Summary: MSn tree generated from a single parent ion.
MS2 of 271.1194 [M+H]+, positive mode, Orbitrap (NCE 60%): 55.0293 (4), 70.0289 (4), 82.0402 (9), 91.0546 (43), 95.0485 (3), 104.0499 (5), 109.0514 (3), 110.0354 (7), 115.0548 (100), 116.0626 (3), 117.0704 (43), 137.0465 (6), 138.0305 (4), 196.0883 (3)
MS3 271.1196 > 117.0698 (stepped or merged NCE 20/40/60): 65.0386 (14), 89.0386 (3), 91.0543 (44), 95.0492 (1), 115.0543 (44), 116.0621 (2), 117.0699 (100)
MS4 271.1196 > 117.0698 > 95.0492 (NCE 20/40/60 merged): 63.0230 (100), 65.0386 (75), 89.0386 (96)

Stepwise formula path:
C14H15N4O2+ -(C5H6N4O2)-> C9H9+
Question: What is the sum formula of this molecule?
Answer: C14H14N4O2
Question: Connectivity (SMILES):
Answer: O=C(NO)c1cnc(NC2(c3ccccc3)CC2)nc1
